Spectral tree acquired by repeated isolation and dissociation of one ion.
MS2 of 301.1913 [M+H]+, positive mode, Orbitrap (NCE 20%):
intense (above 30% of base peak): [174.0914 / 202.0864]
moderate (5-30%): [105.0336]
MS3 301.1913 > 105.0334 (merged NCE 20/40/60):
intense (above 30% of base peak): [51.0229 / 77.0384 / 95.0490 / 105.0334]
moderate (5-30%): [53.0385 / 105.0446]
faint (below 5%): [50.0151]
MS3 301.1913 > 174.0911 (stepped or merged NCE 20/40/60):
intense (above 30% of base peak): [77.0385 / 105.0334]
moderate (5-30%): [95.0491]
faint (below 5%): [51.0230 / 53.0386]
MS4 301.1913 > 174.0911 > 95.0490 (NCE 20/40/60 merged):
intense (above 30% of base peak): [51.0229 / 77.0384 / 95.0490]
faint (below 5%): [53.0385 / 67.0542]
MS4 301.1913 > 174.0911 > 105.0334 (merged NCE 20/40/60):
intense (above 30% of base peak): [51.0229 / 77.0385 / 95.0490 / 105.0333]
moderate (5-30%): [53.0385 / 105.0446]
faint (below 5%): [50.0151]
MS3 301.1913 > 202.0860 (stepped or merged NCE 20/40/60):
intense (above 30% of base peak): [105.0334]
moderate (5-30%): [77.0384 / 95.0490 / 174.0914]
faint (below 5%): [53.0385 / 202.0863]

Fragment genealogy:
C18H25N2O2+ -(C11H20N2O)-> C7H5O+
C18H25N2O2+ -(C7H13NO)-> C11H12NO+ -(C5H5N)-> C6H7O+
C18H25N2O2+ -(C7H13NO)-> C11H12NO+ -(C4H7N)-> C7H5O+
C18H25N2O2+ -(C6H13N)-> C12H12NO2+
Formula	C18H24N2O2
Smiles	CC1CCN(C(=O)C2CCCN2C(=O)c2ccccc2)CC1
